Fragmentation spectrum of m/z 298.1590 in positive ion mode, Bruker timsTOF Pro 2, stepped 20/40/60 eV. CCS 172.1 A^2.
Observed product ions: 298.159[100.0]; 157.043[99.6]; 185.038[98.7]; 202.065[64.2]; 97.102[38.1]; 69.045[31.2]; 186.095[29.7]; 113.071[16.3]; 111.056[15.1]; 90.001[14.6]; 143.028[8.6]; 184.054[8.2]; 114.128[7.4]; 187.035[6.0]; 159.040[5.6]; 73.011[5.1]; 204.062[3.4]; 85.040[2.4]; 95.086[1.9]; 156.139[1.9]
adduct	[M+H]+
neutral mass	297.1511
precursor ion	C14H24N3O2S+
fragments	202.065 C7H12N3O2S+, 186.095 C9H16NOS+, 185.038 C7H9N2O2S+, 157.043 C6H9N2OS+, 113.071 C5H9N2O+, 111.056 C5H7N2O+, 97.102 C7H13+, 69.045 C3H5N2+
formula	C14H23N3O2S
rdbe	5
groups	amide; thioether
smiles	Cc1noc(C(C)SCC(=O)NC2CCCCC2C)n1
name	2-{[1-(3-methyl-1,2,4-oxadiazol-5-yl)ethyl]sulfanyl}-N-(2-methylcyclohexyl)acetamide
